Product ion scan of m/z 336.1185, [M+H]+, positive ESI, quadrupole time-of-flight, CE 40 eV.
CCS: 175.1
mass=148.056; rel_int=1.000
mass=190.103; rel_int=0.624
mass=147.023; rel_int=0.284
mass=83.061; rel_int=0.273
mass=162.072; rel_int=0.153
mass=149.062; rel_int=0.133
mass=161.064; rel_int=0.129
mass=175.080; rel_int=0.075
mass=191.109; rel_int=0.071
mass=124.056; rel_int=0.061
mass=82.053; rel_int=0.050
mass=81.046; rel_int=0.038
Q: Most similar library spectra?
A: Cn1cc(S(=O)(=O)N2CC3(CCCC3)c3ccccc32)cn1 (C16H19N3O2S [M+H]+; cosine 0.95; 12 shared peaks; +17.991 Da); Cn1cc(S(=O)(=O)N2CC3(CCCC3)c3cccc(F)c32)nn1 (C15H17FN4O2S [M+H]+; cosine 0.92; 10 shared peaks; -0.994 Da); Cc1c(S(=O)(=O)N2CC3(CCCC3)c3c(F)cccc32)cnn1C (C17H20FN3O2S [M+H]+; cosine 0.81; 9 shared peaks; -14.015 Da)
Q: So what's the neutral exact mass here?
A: 335.1104
Q: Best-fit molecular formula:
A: C16H18FN3O2S
Q: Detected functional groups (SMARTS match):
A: aniline nitrogen, sulfonamide, benzene ring, pyrazole, aryl fluoride
Q: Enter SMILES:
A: O=S(=O)(c1ccnn1C)N1CC2(CCCC2)c2cccc(F)c21
